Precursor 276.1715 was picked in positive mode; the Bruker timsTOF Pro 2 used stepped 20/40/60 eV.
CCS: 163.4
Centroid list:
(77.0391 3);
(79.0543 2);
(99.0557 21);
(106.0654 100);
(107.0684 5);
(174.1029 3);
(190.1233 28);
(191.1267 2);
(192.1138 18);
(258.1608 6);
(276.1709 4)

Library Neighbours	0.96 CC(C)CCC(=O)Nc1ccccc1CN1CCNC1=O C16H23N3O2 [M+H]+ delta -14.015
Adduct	[M+H]+
Formula	C15H21N3O2
Groups	amide; urea; benzene ring
Smiles	O=C(Nc1ccccc1CN1CCNC1=O)C(C)CC
